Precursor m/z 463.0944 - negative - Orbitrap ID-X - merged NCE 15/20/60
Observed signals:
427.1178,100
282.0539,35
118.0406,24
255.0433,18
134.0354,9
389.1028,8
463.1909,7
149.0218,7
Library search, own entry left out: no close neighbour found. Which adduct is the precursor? [M-H]-. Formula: C22H18Cl2N8. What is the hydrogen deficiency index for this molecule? 17. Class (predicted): Diazines / Pyrimidines and pyrimidine derivatives. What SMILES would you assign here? c1(-c2cnc(NCCNc3ccc(C#N)cn3)nc2-c2ccc(Cl)cc2Cl)ncc(C)[nH]1.
